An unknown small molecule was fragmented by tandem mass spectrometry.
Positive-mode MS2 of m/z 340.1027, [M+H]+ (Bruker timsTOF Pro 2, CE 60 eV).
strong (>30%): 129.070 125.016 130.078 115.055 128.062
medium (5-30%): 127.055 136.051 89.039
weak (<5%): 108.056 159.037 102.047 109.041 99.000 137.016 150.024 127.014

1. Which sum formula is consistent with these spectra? C16H16ClF2N3O
2. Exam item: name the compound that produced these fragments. 3-(difluoromethyl)-1-methyl-N-[(1r,3r)-3-(2-chlorophenyl)cyclobutyl]-1H-pyrazole-4-carboxamide
3. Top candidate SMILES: Cn1cc(C(=O)NC2CC(c3ccccc3Cl)C2)c(C(F)F)n1
